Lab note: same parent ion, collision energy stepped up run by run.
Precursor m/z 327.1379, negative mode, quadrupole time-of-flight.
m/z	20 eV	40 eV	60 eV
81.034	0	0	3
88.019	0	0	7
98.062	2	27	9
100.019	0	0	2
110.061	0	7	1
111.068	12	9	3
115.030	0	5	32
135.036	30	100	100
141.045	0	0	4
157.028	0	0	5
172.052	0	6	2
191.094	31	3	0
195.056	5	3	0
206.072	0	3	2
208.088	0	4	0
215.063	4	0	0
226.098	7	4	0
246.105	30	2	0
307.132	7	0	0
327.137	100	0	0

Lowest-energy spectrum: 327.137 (C16H16FN6O-) on top. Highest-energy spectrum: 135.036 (C7H4FN2-) on top.
Adduct	[M-H]-
Fragments	246.105 C13H13FN3O-, 191.094 C9H11N4O-, 135.036 C7H4FN2-, 115.030 C7H3N2-, 111.068 C4H7N4-, 98.062 C5H8NO-
Formula	C16H17FN6O
Smiles	CN(Cc1nnc[nH]1)C(=O)C1CCN(c2ccc(C#N)cc2F)C1
